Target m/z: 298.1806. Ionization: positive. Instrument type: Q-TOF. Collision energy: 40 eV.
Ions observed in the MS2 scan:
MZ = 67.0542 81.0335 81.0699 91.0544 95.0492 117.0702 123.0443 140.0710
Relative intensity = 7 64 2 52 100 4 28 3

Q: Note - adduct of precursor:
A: [M+H]+
Q: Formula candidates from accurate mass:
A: C11H25ClFN5O (+0.5 ppm), C19H23NO2 (+1.5 ppm), C14H23F4NO (+5.9 ppm), C11H28ClN5S (-7.0 ppm); 20 CHNOPSFCl formulas within 10 ppm
Q: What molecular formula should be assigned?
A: C19H23NO2
Q: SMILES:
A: O=C(CCc1ccoc1)NC1(Cc2ccccc2)CCCC1
Q: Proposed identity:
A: N-(1-benzylcyclopentyl)-3-(furan-3-yl)propanamide
